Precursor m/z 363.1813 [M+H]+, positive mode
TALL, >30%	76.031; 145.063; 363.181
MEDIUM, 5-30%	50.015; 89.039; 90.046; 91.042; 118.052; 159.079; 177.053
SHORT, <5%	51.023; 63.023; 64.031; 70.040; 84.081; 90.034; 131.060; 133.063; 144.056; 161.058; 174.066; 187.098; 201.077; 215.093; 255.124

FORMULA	C21H22N4O2
GROUPS	amide, alcohol, benzene ring, piperidine
SMILES	O=C(c1ccc(-n2cnnc2)cc1)N1CCC(C(O)c2ccccc2)CC1
INSTRUMENT	Orbitrap ID-X, MSn scans merged into one pseudo-MS2
COLLISION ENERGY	NCE 20/40/60 merged
